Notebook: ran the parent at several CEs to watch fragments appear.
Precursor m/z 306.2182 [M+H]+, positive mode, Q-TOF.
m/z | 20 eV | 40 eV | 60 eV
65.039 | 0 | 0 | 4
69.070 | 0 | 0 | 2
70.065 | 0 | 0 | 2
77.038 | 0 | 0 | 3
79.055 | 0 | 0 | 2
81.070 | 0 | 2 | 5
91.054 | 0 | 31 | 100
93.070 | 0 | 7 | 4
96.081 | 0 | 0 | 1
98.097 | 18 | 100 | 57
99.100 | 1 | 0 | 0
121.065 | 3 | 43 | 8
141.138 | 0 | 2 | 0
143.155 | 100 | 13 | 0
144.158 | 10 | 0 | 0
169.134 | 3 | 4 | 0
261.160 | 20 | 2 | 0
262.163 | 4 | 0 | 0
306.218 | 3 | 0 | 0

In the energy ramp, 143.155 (C8H19N2+) starts as the base peak and 91.054 (C7H7+) ends as it.
FRAGMENTS: 261.160 C15H21N2O2+; 143.155 C8H19N2+; 121.065 C8H9O+; 98.097 C6H12N+; 91.054 C7H7+
FORMULA: C17H27N3O2
SMILES: COc1ccccc1CNC(=O)N1CCCCC1CN(C)C
